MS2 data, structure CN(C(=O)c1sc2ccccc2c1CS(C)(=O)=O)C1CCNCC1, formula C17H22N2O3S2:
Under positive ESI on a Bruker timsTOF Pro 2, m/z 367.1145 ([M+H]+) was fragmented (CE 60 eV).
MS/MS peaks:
Product m/z	Intensity	ion
82.066	6.0	C5H8N+
84.082	19.6	C5H10N+
91.055	16.6
102.047	4.1
135.027	48.8	C8H7S+
146.019	30.4	C9H6S+
147.027	58.9	C9H7S+
161.006	19.0	C9H5OS+
163.022	9.8	C9H7OS+
174.014	5.4	C10H6OS+
175.022	100.0	C10H7OS+
176.054	3.9	C10H10NS+
189.002	4.4
191.017	76.2
202.033	10.1	C11H8NOS+
204.049	19.7	C11H10NOS+
